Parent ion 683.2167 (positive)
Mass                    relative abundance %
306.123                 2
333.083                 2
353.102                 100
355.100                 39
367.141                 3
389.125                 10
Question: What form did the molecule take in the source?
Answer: [2M+Na]+
Question: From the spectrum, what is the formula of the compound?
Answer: C18H19ClN2O2
Question: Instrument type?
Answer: Bruker timsTOF Pro 2
Question: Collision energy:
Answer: 20/40/60 eV combined
Question: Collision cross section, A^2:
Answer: 254.2
